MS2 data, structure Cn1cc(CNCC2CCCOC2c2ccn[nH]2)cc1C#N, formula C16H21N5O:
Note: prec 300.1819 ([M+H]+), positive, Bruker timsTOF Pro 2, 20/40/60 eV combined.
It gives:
78.034  2 [C5H4N+]; 81.045  3 [C4H5N2+]; 92.050  7 [C6H6N+]; 103.030  2 [C6H3N2+]; 118.054  2 [C7H6N2+]; 119.061  100 [C7H7N2+]; 135.092  7 [C8H11N2+]; 153.103  16 [C8H13N2O+]; 271.156  3 [C15H19N4O+]; 300.182  7 [C16H22N5O+]
